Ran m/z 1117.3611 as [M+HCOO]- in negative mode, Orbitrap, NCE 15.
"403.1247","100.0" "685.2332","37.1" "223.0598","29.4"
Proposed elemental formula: C48H64O27
Give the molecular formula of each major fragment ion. 685.2332 C31H41O17-, 403.1247 C17H23O11-
Compound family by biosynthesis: Terpenoids; Monoterpenoids
Suggested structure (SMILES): COC(=O)C1=COC(OC2OC(CO)C(O)C(O)C2O)C(=CC)C1CC(=O)OCC1OC(OCCc2ccc(O)cc2)C(OC(=O)CC2C(C(=O)OC)=COC(OC3OC(CO)C(O)C(O)C3O)C2=CC)C(O)C1O
Name: Oleonuezhenide
Has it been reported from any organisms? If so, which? Ligustrum lucidum, Ligustrum japonicum, Ligustrum obtusifolium
